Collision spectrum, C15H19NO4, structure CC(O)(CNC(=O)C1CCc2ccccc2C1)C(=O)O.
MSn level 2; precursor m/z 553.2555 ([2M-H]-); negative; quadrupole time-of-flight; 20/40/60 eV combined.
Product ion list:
174.092=3 C11H12NO-; 230.118=29 C14H16NO2-; 276.124=100 C15H18NO4-
CCS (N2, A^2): 230.6
